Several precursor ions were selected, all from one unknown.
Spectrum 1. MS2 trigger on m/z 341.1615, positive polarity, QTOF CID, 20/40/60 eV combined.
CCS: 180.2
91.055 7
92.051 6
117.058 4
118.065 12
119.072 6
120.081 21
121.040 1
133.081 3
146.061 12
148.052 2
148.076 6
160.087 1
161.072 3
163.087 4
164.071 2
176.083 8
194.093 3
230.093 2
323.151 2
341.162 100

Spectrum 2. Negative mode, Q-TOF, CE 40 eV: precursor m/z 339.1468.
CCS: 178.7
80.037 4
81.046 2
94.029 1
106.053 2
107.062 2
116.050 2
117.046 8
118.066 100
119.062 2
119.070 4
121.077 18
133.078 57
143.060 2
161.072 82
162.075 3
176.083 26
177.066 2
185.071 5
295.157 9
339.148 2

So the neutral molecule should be 340.1542 from 341.1615 as [M+H]+; 340.1541 from 339.1468 as [M-H]-.
What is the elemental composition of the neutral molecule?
C18H20N4O3
Annotate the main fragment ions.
from the [M-H]- precursor, 176.083 C9H10N3O-; 161.072 C9H9N2O-; 133.078 C8H9N2-; 121.077 C7H9N2-; 118.066 C8H8N-
Molecular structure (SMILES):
O=C(O)c1cn[nH]c1C1CCCCN1C(=O)c1ccnc(C2CC2)c1
